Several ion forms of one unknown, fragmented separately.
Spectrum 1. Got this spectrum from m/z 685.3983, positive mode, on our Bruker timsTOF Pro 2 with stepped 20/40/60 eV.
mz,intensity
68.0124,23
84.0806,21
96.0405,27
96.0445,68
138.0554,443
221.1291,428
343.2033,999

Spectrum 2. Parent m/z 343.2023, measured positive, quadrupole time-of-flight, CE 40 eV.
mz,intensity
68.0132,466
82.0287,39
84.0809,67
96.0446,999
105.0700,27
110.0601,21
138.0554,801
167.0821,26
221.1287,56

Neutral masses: 342.1955 from 685.3983 as [2M+H]+, 342.1950 from 343.2023 as [M+H]+.
Q: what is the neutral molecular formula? C20H26N2O3
Major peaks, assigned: from the [2M+H]+ precursor, 343.2033 C20H27N2O3+; 221.1291 C12H17N2O2+; 138.0554 C7H8NO2+; 96.0445 C5H6NO+
Proposed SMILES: CCc1noc(C)c1C(=O)N1CCC(Oc2c(C)cccc2C)CC1
